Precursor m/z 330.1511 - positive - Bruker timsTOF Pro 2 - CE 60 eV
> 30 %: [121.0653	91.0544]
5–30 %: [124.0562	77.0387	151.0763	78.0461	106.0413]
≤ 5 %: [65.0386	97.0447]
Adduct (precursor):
[M+H]+
Theoretical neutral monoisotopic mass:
329.1427
Possible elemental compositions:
C14H24ClN5S (-0.8 ppm), C19H20FNO3 (+3.3 ppm), C15H19N7S (+4.7 ppm), C17H20ClN5 (+9.4 ppm); 43 CHNOPSFCl formulas within 10 ppm
Determine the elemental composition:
C19H20FNO3
Major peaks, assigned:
124.0562 C7H7FN+; 121.0653 C8H9O+; 91.0544 C7H7+; 78.0461 C6H6+; 77.0387 C6H5+
The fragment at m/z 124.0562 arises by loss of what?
C12H14O3
Structure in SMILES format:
c1c(OC)ccc(CC(=O)N2CCCc3ccc(F)cc32)c1OC
